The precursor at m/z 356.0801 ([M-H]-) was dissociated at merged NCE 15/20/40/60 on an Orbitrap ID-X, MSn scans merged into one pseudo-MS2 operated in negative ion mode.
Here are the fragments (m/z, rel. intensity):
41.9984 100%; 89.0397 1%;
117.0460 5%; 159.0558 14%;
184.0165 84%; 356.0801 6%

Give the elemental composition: C18H16ClN3O3. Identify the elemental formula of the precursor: C18H15ClN3O3-. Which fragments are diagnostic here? 41.9984 = cyanate. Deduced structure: COc1cc(Cl)cc(C(=O)NCCc2nnc(-c3ccccc3)o2)c1.
